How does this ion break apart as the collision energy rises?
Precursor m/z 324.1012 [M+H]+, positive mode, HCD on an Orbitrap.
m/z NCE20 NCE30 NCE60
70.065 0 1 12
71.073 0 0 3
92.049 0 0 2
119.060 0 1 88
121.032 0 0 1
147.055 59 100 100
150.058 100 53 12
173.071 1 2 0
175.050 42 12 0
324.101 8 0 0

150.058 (C5H12NO2S+) dominates at low energy and 147.055 (C8H7N2O+) at high energy.
1. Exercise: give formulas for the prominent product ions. 175.050 C9H7N2O2+; 150.058 C5H12NO2S+; 147.055 C8H7N2O+; 119.060 C7H7N2+; 70.065 C4H8N+
2. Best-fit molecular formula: C14H17N3O4S
3. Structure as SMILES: CS(=O)(=O)C1CCN(C(=O)Cn2c(=O)[nH]c3ccccc32)C1
